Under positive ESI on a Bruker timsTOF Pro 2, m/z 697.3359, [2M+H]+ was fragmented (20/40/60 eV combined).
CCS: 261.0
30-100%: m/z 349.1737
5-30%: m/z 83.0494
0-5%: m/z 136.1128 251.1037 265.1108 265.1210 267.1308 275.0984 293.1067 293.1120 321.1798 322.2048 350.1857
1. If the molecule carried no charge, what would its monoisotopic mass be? 348.1661
2. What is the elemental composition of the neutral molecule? C16H23F3N2O3
3. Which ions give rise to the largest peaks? 349.1737 C16H24F3N2O3+; 83.0494 C5H7O+
4. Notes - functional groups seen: amide; piperidine; trifluoromethyl
5. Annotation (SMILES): CC1(C(=O)N2CCC(C3OCCC3NC(=O)C(F)(F)F)CC2)CC1
